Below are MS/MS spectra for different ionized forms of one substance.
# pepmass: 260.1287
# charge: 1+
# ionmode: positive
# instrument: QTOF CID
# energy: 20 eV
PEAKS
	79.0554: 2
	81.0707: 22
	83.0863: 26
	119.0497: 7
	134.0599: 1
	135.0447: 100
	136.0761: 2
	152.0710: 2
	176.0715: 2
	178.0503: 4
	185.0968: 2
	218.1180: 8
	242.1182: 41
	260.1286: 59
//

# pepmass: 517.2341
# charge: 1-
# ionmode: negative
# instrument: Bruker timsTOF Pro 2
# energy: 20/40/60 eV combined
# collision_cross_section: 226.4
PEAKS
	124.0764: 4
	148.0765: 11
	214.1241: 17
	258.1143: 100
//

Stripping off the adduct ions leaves 259.1214 from 260.1287 as [M+H]+, 259.1207 from 517.2341 as [2M-H]-.
Formula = C15H17NO3
Fragments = from the [M+H]+ precursor, 242.1182 C15H16NO2+; 218.1180 C13H16NO2+; 135.0447 C8H7O2+; 83.0863 C6H11+; 81.0707 C6H9+
Smiles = O=C(CC1C=CCC1)NCc1cccc(C(=O)O)c1
